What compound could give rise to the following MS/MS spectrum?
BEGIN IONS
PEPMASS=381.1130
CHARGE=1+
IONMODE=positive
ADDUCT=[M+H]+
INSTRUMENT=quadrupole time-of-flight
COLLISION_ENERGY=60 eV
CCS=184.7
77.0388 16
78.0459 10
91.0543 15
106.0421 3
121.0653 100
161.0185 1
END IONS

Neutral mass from [M+H]+: 381.1130 - 1.0073 = 380.1057 Da.
163 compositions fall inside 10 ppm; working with C18H16N6O2S (+0.5 ppm; RDBE 14).
Taking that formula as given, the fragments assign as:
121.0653 C8H9O+, loss of C10H8N6OS; methoxybenzyl
91.0543 C7H7+, loss of C11H10N6O2S; benzyl/tropylium
78.0459 C6H6+, loss of C12H11N6O2S
77.0388 C6H5+, loss of C12H12N6O2S; phenyl
Putative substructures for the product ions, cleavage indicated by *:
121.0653 *Cc1ccc(OC)cc1
91.0543 *Cc1ccc(*)cc1
78.0459 *c1ccc(*)cc1
77.0388 *c1ccc(*)cc1
All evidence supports C18H16N6O2S with the connectivity COc1ccc(CNC(=O)CSc2nc3ccccc3c3nnnn23)cc1.
